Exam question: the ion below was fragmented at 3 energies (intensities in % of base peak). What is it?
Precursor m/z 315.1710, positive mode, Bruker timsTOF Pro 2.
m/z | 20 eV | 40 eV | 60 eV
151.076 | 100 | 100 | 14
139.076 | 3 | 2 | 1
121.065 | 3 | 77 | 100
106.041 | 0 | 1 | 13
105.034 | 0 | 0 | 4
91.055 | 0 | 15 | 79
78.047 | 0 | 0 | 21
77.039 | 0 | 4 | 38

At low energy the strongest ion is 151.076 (C9H11O2+), but at high energy 121.065 (C8H9O+) outgrows it.
ADDUCT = [M+H]+
FRAGMENTS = 151.076 C9H11O2+; 121.065 C8H9O+; 106.041 C7H6O+; 91.055 C7H7+; 78.047 C6H6+; 77.039 C6H5+
FORMULA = C18H22N2O3
SMILES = COc1ccc(CNC(=O)NCCc2ccccc2)c(OC)c1
